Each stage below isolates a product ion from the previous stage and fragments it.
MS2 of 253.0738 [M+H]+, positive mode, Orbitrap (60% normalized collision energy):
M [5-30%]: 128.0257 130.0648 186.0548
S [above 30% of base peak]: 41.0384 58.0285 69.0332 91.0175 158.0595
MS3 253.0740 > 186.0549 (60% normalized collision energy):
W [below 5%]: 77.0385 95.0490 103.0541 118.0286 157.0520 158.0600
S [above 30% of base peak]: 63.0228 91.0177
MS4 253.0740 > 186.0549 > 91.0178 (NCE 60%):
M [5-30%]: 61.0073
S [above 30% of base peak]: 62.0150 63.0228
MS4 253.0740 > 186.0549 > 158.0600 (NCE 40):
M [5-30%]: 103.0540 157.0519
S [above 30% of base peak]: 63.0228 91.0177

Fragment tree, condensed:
C12H14ClN2O2+ -(CH6ClN)-> C11H8NO2+ -(CO)-> C10H8NO+
Formula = C12H13ClN2O2
Smiles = CNC(=O)c1ccc(Cl)c(NC(=O)C2CC2)c1
